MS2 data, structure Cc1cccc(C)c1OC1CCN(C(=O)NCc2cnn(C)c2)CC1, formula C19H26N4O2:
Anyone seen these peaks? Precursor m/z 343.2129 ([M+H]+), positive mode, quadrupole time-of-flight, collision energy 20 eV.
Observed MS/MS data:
**INTENSE (above 30% of base peak)** 343.2135, 232.1339, 84.0816, 83.0610
**MODERATE (5-30%)** 261.1606, 221.1406, 206.1549, 139.0873, 138.0668, 95.0609
**FAINT (below 5%)** 188.1442, 110.0603
Collision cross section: 179.3
